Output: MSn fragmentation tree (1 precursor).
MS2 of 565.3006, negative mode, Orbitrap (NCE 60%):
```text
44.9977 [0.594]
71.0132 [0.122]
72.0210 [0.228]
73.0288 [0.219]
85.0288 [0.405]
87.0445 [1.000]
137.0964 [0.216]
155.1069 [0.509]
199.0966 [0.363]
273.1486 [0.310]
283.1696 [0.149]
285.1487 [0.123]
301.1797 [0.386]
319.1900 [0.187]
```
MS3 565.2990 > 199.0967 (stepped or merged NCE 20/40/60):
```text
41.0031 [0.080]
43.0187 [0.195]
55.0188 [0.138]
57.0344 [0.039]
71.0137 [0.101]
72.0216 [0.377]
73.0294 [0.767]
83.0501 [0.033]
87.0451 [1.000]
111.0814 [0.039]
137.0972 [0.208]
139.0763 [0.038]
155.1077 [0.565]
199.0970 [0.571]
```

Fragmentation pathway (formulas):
C30H45O10- -(C20H30O6)-> C10H15O4-
State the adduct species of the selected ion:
[M+HCOO]-
Empirical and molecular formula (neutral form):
C29H44O8
Structural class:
Prenol lipids / Triterpenoids
Where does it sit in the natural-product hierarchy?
Terpenoids / Steroids
Proper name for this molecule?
Cyasterone
Can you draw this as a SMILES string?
CC1OC(=O)C(C)C1CC(O)C(C)(O)C1CCC2(O)C3=CC(=O)C4CC(O)C(O)CC4(C)C3CCC12C
Best-documented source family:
Lamiaceae
